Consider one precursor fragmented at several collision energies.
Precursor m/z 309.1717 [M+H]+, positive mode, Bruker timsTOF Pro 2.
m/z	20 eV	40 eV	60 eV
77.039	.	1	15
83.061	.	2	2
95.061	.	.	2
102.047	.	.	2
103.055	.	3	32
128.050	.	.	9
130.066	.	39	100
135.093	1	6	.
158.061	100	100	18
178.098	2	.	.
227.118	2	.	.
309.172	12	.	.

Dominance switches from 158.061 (C10H8NO+) to 130.066 (C9H8N+) across the collision energy range.
{"formula": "C18H20N4O", "smiles": "Cn1nccc1C1CCCN1C(=O)c1cccc2c1ccn2C", "name": "1-methyl-4-[2-(1-methyl-1H-pyrazol-5-yl)pyrrolidine-1-carbonyl]-1H-indole"}
